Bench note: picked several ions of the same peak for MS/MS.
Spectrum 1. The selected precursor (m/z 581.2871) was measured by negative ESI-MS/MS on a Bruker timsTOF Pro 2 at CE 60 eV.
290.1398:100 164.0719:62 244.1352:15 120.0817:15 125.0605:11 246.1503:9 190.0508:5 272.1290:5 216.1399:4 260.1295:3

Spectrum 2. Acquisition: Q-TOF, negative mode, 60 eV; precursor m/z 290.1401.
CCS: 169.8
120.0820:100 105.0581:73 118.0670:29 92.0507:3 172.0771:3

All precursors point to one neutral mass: 291.1472 from 581.2871 as [2M-H]-; 291.1474 from 290.1401 as [M-H]-.
FORMULA: C16H21NO4
FRAGMENTS: from the [2M-H]- precursor, 290.1398 C16H20NO4-, 244.1352 C15H18NO2-, 164.0719 C9H10NO2-, 125.0605 C7H9O2-, 120.0817 C8H10N-
SMILES: O=C(O)CCc1cccc(NC(=O)CC2CCCCO2)c1
